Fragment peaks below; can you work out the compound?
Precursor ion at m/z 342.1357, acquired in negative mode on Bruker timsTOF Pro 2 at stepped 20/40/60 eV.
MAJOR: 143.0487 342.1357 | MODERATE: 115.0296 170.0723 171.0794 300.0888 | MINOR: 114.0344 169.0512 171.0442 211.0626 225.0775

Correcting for [M-H]-, the parent compound comes out at 342.1357 + 1.0073 = 343.1430 Da.
Exam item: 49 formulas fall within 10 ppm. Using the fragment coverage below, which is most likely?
C12H21N7O3S +0.9 ppm, 96%
C20H17N5O -1.0 ppm, 100%
C12H19ClFN9 -1.8 ppm, 99%
Note: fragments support C20H17N5O best. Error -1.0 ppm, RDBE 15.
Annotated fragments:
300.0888 C17H10N5O-, loss of C3H6
225.0775 C12H9N4O-, loss of C8H7N
211.0626 C11H7N4O-, loss of C9H9N
143.0487 C10H7O-, loss of C10H9N5
The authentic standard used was N-[(3-cyanophenyl)methyl]-N-(prop-2-en-1-yl)-4-(1H-1,2,4-triazol-5-yl)benzamide, C20H17N5O, SMILES C=CCN(Cc1cccc(C#N)c1)C(=O)c1ccc(-c2ncn[nH]2)cc1.
